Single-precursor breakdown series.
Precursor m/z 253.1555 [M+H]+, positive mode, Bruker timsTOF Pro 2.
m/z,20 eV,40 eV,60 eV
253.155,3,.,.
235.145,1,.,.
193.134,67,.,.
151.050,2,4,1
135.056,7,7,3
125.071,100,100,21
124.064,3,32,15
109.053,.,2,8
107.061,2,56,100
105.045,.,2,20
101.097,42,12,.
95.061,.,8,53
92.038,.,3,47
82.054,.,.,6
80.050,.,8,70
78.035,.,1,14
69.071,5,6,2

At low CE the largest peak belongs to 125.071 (C6H9N2O+); by high CE, 107.061 (C6H7N2+) is largest.
- What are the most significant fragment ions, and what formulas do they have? 193.134 C11H17N2O+, 125.071 C6H9N2O+, 124.064 C6H8N2O+, 107.061 C6H7N2+, 105.045 C6H5N2+, 101.097 C6H13O+, 95.061 C5H7N2+, 92.038 C5H4N2+
- Give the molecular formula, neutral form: C13H20N2O3
- What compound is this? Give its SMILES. CCC(C)C(OC)C(=O)Nc1ccc(C)nc1O
